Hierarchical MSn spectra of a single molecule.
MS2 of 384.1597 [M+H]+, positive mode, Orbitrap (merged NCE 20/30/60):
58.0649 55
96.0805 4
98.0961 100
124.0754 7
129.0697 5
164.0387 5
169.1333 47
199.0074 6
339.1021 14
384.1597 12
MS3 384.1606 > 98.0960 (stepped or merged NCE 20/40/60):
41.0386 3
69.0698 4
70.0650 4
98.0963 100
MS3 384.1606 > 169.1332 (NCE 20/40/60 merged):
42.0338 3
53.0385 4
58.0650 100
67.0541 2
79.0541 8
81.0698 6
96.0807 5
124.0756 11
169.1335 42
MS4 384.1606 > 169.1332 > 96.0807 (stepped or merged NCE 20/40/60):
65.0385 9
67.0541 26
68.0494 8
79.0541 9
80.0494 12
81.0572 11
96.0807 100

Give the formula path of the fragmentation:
C19H28Cl2N3O+ -(C13H16Cl2N2O)-> C6H12N+
C19H28Cl2N3O+ -(C10H11Cl2N)-> C9H17N2O+ -(C3H7NO)-> C6H10N+
{"formula": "C19H27Cl2N3O", "smiles": "C1CN(C(=O)NCC2CC2c2ccc(Cl)cc2Cl)CCC1CN(C)C"}
